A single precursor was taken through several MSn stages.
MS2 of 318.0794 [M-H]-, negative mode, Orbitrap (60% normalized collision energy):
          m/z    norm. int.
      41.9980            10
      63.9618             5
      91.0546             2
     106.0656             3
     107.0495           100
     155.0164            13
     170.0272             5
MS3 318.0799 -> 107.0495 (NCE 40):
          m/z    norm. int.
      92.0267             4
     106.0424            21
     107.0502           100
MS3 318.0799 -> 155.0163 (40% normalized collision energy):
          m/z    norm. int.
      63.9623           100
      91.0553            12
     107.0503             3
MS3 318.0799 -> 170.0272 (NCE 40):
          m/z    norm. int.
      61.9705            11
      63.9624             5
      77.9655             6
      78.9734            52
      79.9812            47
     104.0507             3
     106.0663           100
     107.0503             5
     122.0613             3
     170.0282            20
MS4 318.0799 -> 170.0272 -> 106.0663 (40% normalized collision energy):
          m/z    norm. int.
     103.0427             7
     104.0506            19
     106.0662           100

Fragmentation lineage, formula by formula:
C16H16NO4S- -(C9H9NO3S)-> C7H7O-
C16H16NO4S- -(C9H9NO2)-> C7H7O2S-
C16H16NO4S- -(C9H8O2)-> C7H8NO2S- -(O2S)-> C7H8N-
{"formula": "C16H17NO4S", "smiles": "c1(C)ccccc1OCC(=O)NS(=O)(=O)c1ccc(C)cc1", "name": "4-methyl-N-[(2-methylphenoxy)acetyl]benzenesulfonamide"}
